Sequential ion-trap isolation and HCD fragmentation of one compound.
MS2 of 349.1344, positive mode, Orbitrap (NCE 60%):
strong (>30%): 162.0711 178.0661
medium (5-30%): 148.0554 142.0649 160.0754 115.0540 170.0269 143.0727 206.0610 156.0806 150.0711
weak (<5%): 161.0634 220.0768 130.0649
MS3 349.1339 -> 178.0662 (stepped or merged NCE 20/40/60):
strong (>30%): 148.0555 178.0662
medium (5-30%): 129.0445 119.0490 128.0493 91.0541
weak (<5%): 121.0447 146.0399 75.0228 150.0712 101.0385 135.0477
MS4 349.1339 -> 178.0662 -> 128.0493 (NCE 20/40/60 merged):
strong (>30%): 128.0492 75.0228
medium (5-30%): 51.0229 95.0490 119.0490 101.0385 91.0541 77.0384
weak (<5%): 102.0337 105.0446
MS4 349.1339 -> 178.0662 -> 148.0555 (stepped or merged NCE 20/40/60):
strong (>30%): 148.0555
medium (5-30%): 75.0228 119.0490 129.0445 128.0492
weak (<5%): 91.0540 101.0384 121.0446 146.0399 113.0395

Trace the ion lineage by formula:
C21H18FN2O2+ -(C11H9NO)-> C10H9FNO+ -(CH3FO)-> C9H6N+
C21H18FN2O2+ -(C11H9NO)-> C10H9FNO+ -(CH2O)-> C9H7FN+
- Adduct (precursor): [M+H]+
- Composition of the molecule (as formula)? C21H17FN2O2
- How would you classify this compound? Organoheterocyclic compounds > Indoles and derivatives > Indolyl carboxylic acids and derivatives
- Identify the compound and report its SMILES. Cc1c(Cc2ccc3ccccc3n2)c2cc(F)ccc2n1CC(=O)O
